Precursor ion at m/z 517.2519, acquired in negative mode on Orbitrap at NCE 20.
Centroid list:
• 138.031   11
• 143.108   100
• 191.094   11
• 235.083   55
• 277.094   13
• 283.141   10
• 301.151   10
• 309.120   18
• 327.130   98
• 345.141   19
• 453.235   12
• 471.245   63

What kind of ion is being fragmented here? [M+HCOO]-. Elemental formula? C21H36N4O8. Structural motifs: carboxylic acid; ester; amide; alcohol; methoxy; guanidine. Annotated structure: CCCCCCCC(=O)OCC(O)C(OC)C1OC(C(=O)O)=CC(N=C(N)N)C1NC(C)=O. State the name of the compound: Laninamivir octanoate.
